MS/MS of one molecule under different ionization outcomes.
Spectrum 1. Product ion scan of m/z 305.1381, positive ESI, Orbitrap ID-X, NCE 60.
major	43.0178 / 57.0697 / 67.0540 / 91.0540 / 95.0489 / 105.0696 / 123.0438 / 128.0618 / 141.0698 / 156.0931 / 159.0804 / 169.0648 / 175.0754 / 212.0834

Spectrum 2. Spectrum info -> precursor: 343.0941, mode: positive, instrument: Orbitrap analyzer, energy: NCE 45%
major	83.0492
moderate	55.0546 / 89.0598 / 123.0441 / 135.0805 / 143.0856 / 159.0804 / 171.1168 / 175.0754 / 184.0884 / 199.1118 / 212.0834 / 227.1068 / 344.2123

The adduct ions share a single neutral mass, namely 304.1308 from 305.1381 as [M+H]+; 304.1309 from 343.0941 as [M+K]+.
Anyone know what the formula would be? C17H20O5
Major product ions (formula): from the [M+H]+ precursor, 175.0754 C11H11O2+, 123.0438 C7H7O2+, 91.0540 C7H7+, 67.0540 C5H7+, 43.0178 C2H3O+
What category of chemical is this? Organoheterocyclic compounds / Naphthofurans
Classification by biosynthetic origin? Terpenoids; Sesquiterpenoids
Molecular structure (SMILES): CC(=O)OC1c2c(C)coc2C(=O)C23OC2CCC(C)C13C
